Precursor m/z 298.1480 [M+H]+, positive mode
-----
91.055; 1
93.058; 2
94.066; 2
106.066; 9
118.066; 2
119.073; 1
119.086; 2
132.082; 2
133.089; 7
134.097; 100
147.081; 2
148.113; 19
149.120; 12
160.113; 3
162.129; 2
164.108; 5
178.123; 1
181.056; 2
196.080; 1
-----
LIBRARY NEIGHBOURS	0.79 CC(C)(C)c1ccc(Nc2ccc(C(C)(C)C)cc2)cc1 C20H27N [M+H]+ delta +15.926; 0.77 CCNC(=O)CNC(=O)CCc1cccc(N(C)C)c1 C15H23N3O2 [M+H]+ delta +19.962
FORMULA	C15H23NO3S
FRAGMENTS	149.120 C10H15N+; 148.113 C10H14N+; 134.097 C9H12N+; 133.089 C9H11N+
GROUPS	aniline nitrogen, sulfonamide, benzene ring
SMILES	CC(C)(C)c1ccc(NS(=O)(=O)CC2CCCO2)cc1
INSTRUMENT	Bruker timsTOF Pro 2
COLLISION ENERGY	40 eV
CCS	171.8
